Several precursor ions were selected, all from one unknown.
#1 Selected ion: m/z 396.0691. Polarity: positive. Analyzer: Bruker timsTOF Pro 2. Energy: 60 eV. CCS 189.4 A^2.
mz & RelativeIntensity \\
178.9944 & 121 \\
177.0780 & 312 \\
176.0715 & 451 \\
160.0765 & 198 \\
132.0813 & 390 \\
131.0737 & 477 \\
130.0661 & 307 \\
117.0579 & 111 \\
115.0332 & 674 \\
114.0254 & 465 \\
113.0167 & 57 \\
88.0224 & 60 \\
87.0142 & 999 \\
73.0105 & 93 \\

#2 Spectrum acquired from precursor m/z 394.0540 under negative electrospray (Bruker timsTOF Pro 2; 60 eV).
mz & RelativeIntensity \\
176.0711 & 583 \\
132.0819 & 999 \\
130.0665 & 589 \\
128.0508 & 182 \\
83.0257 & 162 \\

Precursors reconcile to 395.0618 from 396.0691 as [M+H]+, 395.0613 from 394.0540 as [M-H]-.
FORMULA: C16H17N3O5S2
FRAGMENTS: from the [M+H]+ precursor, 176.0715 C10H10NO2+, 132.0813 C9H10N+, 131.0737 C9H9N+, 115.0332 C4H7N2S+, 114.0254 C4H6N2S+
SMILES: C(C)(=O)Nc1nc(C)c(S(=O)(=O)N2CCCc3cc(C(=O)O)ccc32)s1
NAME: 1-[(2-acetamido-4-methyl-1,3-thiazol-5-yl)sulfonyl]-1,2,3,4-tetrahydroquinoline-6-carboxylic acid
